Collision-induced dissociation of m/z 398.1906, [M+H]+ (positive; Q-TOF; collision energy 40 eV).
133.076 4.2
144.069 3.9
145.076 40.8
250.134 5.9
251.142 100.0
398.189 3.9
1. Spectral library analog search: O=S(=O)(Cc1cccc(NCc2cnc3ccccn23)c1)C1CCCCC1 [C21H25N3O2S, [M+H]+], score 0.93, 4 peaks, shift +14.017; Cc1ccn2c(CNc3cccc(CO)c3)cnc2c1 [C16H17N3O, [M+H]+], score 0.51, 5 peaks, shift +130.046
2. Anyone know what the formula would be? C22H27N3O2S
3. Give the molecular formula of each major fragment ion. 250.134 C16H16N3+, 145.076 C9H9N2+, 144.069 C9H8N2+, 133.076 C8H9N2+
4. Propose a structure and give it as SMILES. Cc1ccn2c(CNc3cccc(CS(=O)(=O)C4CCCCC4)c3)cnc2c1
